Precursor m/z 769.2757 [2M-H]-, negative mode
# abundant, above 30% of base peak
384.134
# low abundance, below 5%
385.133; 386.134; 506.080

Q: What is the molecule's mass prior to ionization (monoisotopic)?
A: 385.1426
Q: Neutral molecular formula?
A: C23H19N3O3
Q: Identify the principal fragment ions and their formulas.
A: 384.134 C23H18N3O3-
Q: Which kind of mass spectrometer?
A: Bruker timsTOF Pro 2
Q: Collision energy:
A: 20 eV
Q: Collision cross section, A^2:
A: 275.9
